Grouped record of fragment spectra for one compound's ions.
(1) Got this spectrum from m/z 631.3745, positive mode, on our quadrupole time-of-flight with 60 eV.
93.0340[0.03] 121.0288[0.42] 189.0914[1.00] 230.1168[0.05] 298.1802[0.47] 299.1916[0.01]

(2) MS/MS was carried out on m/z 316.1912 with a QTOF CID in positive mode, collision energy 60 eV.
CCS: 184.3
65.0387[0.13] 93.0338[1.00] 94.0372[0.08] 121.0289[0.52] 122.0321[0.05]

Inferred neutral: 315.1836 from 631.3745 as [2M+H]+; 315.1839 from 316.1912 as [M+H]+
{"formula": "C19H25NO3", "fragments": "from the [M+H]+ precursor, 121.0289 C7H5O2+, 93.0338 C6H5O+, 65.0387 C5H5+", "name": "1-[3-(cyclopentyloxy)benzoyl]-3-cyclopropylpyrrolidin-3-ol", "smiles": "O=C(c1cccc(OC2CCCC2)c1)N1CCC(O)(C2CC2)C1"}
